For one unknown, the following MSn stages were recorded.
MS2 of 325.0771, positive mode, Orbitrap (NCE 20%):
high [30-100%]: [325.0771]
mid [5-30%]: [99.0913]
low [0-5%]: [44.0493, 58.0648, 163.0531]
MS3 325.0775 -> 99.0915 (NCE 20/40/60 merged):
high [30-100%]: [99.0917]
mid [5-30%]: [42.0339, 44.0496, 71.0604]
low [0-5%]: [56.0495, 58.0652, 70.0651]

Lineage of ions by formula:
C15H18ClN2O2S+ -(C10H7ClO2S)-> C5H11N2+
Question: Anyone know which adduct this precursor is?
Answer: [M+H]+
Question: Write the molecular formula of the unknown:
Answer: C15H17ClN2O2S
Question: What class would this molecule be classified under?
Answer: Benzenoids > Naphthalenes > Naphthalene sulfonic acids and derivatives
Question: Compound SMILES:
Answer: O=S(=O)(c1cccc2c(Cl)cccc12)N1CCCNCC1
Question: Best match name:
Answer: ML-9 free base
